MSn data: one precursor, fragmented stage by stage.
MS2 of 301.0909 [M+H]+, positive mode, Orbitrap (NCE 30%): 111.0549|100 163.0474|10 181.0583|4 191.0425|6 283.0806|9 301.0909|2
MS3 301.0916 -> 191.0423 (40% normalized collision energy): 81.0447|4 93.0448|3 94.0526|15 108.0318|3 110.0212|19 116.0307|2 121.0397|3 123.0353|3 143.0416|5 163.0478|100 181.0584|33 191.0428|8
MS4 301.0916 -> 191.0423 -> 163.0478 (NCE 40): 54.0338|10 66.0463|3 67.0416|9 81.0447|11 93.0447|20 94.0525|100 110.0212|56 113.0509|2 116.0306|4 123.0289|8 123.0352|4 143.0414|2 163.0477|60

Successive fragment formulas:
C12H12F3N4O2+ -(C5H6N2O)-> C7H6F3N2O+ -(CO)-> C6H6F3N2+
FORMULA: C12H11F3N4O2
SMILES: O=C(Cc1ccn(CC(F)(F)F)n1)Nc1ncccc1O
